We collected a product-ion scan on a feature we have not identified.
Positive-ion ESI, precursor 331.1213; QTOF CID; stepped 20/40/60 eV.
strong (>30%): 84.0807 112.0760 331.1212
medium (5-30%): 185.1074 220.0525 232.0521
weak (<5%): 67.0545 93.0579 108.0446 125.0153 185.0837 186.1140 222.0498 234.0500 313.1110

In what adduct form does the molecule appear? [M+H]+. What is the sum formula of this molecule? C18H19ClN2O2. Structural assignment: O=C(Nc1ccccc1Oc1ccccc1Cl)C1CCCNC1.
